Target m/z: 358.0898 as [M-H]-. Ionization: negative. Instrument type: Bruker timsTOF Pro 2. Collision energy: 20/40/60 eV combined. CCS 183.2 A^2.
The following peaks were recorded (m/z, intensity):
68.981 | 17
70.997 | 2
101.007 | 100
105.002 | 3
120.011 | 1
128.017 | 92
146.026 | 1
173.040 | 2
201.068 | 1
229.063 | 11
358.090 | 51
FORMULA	C14H21N3O4S2
SMILES	C1CC1S(=O)(=O)N1CCC(NC(=O)c2scnc2COC)CC1
NAME	N-[1-(cyclopropanesulfonyl)piperidin-4-yl]-4-(methoxymethyl)-1,3-thiazole-5-carboxamide
